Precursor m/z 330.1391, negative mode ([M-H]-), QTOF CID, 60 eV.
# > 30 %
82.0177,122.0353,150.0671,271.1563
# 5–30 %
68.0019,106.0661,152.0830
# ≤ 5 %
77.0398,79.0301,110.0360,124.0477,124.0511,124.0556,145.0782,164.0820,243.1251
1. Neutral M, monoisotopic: 331.1467
2. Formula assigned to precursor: C16H20N5OS-
3. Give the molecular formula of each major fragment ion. 106.0661 C7H8N-, 79.0301 C4H3N2-, 68.0019 C2N2O-
4. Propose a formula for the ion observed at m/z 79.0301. C4H3N2-
5. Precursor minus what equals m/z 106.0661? C9H12N4OS
6. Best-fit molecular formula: C16H21N5OS
7. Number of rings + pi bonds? 9
8. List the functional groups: amide; tertiary amine; aniline nitrogen; benzene ring; pyrrolidine
9. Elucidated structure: CN(CC1CCCN1CC(=O)Nc1nncs1)c1ccccc1
